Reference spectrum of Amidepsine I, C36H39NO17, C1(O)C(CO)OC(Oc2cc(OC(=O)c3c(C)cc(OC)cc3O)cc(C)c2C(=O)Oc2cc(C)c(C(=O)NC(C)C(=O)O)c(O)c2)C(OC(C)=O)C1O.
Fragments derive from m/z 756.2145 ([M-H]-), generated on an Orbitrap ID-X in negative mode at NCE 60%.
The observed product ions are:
mz,intensity,formula
123.0449,999,C7H7O2-
114.0194,588,C4H4NO3-
149.0242,113,C8H5O3-
71.0135,95,C3H3O2-
81.0343,54,C5H5O-
194.0816,46,C10H12NO3-
79.0550,45,C6H7-
105.0343,40,C7H5O-
167.0348,26,C8H7O4-
88.0401,26,C3H6NO2-
